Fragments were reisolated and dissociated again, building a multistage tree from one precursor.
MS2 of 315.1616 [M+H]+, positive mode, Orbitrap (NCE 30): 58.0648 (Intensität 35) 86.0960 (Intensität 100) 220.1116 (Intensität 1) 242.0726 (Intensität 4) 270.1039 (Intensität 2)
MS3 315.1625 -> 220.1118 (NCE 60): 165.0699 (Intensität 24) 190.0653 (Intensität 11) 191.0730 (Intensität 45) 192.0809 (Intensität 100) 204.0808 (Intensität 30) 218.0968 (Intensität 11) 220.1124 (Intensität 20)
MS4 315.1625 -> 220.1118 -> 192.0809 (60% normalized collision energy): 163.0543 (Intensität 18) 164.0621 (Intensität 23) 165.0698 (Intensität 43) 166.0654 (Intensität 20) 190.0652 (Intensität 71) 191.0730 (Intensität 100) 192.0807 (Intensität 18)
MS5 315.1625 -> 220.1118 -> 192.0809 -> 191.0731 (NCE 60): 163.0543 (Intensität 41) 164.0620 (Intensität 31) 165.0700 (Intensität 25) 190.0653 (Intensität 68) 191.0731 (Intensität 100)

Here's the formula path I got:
C19H24ClN2+ -(C3H10ClN)-> C16H14N+ -(C2H4)-> C14H10N+ -(H)-> C14H9N+
Q: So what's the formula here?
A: C19H23ClN2
Q: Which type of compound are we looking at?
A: Dibenzazepines
Q: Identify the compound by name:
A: clomipramine
Q: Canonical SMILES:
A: CN(C)CCCN1c2ccccc2CCc2ccc(Cl)cc21
